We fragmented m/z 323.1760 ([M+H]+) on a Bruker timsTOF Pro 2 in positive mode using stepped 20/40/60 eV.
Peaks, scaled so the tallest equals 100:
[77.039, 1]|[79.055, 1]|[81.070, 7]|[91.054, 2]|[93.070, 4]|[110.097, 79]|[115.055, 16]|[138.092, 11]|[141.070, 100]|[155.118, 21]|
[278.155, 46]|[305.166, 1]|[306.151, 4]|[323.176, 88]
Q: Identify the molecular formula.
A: C20H22N2O2
Q: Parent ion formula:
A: C20H23N2O2+
Q: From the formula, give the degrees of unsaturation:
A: 11
Q: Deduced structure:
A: NC(=O)C12CCCC1CN(C(=O)Cc1cccc3ccccc13)C2
